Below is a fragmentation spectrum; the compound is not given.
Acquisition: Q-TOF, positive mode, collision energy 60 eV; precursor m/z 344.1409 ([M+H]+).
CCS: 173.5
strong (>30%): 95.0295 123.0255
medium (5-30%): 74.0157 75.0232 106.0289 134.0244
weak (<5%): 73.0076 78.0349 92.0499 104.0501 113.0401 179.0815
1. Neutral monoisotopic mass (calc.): 343.1332
2. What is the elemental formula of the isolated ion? C18H19FN3O3+
3. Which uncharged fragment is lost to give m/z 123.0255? C11H15N3O2
4. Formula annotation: C18H18FN3O3
5. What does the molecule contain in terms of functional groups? amide; benzene ring; pyrrolidine; aryl fluoride
6. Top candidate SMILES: O=C(c1ncoc1C1C2CC1N(C(=O)c1ccc(F)cc1)C2)N(C)C
